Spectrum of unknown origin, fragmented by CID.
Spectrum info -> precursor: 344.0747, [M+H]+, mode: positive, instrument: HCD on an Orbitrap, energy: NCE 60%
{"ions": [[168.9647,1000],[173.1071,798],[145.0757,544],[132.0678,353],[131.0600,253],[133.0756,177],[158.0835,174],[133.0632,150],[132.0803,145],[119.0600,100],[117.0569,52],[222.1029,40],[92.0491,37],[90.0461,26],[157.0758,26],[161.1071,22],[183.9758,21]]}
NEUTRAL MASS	343.0684
PRECURSOR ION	C17H19BrN3+
FRAGMENTS	173.1071 C11H13N2+; 168.9647 C7H6Br+; 145.0757 C9H9N2+; 132.0678 C8H8N2+; 131.0600 C8H7N2+
FORMULA	C17H18BrN3
RDBE	10
GROUPS	aniline nitrogen; benzene ring; imidazole; aryl bromide
SMILES	CCCn1c(CNc2ccc(Br)cc2)nc2ccccc21
